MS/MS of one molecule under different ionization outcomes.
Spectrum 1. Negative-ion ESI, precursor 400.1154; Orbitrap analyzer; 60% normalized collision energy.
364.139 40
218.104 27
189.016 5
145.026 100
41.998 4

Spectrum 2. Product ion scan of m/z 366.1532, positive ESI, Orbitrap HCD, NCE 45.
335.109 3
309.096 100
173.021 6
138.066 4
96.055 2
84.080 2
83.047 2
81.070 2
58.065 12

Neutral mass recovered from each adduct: 365.1460 from 400.1154 as [M+Cl]-, 365.1459 from 366.1532 as [M+H]+.
FORMULA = C17H18F3N5O
FRAGMENTS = from the [M+H]+ precursor, 309.096 C14H12F3N4O+; 173.021 C8H4F3O+; 58.065 C3H8N+
SMILES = N1(C)CCN(c2ncc(NC(=O)c3ccc(C(F)(F)F)cc3)cn2)CC1
